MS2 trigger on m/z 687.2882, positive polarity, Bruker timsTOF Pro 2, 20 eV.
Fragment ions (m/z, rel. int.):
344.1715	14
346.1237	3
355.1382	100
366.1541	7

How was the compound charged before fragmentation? [2M+Na]+. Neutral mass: 332.1485. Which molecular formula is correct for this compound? C16H20N4O4. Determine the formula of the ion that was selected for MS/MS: C32H40N8NaO8+. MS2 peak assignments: 355.1382 C16H20N4NaO4+.
